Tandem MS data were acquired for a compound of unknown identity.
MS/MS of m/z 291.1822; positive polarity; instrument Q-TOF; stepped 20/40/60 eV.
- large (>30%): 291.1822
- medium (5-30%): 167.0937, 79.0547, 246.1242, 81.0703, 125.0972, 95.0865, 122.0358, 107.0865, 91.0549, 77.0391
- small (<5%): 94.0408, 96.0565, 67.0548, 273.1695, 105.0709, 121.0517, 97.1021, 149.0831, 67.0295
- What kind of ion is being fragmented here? [M+H]+
- Anyone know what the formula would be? C15H22N4O2
- Output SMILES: CCNC(=O)c1ccc(NC2CCCC3OCCC23)nn1
